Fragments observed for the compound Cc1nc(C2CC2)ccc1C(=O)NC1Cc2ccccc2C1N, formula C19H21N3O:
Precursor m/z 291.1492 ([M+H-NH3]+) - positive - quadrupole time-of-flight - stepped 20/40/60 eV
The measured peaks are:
[
117.0579 / 66 <C8H7N+>;
133.0774 / 7 <C8H9N2+>;
160.0760 / 100 <C10H10NO+>;
178.1361 / 8;
291.1496 / 16 <C19H19N2O+>
]
Collision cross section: 143.7
